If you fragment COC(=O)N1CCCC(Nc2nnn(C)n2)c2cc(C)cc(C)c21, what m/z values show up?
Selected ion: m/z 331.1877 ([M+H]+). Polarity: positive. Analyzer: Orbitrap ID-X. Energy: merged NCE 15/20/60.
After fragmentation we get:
+++ (>30%): 172.112 [C12H14N+] 232.133 [C14H18NO2+]
++ (5-30%): 157.089 [C11H11N+] 158.097 [C11H12N+] 200.107 [C13H14NO+]
+ (<5%): 145.089 [C10H11N+] 146.097 [C10H12N+] 173.120 [C12H15N+] 182.097 [C13H12N+] 185.084 [C12H11NO+] 299.161 [C15H19N6O+] 331.188 [C16H23N6O2+]
